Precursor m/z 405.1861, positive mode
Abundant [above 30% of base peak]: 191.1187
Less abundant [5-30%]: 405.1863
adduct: [M+H]+
neutral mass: 404.1779
candidate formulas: C21H26ClFN4O (+2.2 ppm), C17H34ClFO5S (-2.8 ppm), C13H25ClN10O3 (-2.8 ppm), C25H20N6 (+9.6 ppm); 127 CHNOPSFCl formulas within 10 ppm
formula: C21H26ClFN4O
fragments: 191.1187 C11H15N2O+
smiles: CC(C)Cn1ncc(C(=O)NC2CCN(c3ccc(Cl)c(F)c3)C2)c1C1CC1
instrument: Bruker timsTOF Pro 2
collision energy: 20 eV
ccs: 203.8
